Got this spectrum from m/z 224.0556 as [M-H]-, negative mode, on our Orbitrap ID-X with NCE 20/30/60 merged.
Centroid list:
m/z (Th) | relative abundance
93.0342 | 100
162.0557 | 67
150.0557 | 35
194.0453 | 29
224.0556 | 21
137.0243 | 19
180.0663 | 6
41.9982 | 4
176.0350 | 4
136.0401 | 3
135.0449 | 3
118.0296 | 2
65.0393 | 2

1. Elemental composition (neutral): C10H11NO5
2. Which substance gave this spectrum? Madurastatin B2
3. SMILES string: O=C(NC(CO)C(=O)O)c1ccccc1O
